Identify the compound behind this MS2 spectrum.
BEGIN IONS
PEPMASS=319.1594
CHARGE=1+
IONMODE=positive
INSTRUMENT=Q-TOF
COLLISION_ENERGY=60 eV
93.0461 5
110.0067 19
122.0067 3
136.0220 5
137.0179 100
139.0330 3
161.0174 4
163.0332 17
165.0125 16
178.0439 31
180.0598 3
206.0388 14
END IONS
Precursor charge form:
[M+H]+
Which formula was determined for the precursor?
C16H23N4OS+
Neutral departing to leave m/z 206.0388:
C7H15N
Identify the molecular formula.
C16H22N4OS
How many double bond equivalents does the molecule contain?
8
Which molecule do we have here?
2,5-dimethyl-6-(3-methylazepane-1-carbonyl)thieno[2,3-d]pyrimidin-4-amine
What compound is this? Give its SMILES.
Cc1nc(N)c2c(C)c(C(=O)N3CCCCC(C)C3)sc2n1
